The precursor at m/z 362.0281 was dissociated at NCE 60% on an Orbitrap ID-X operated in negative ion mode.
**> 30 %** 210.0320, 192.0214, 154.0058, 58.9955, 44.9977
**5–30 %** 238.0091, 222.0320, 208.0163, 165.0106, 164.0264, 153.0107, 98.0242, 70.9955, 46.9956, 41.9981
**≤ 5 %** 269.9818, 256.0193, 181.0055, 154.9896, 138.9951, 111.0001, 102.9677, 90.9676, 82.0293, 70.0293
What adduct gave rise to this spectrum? [M+HCOO]-
Neutral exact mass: 317.0311
What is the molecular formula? C13H16ClNO2S2
From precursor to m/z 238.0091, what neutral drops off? C3H8O3S
DBE: 6
So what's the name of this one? 3-Chloro-N-[(6-hydroxy-1,4-dithiepan-6-yl)methyl]benzamide
Canonical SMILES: O=C(NCC1(O)CSCCSC1)c1cccc(Cl)c1
